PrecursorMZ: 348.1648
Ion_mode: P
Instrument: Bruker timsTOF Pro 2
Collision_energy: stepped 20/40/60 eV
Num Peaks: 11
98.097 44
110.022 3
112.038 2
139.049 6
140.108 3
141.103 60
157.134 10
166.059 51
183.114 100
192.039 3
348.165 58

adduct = [M+H]+
formula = C14H20F3N5O2
smiles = C(C)(=O)N1CCC(CNC(=O)Nc2cnn(CC(F)(F)F)c2)CC1
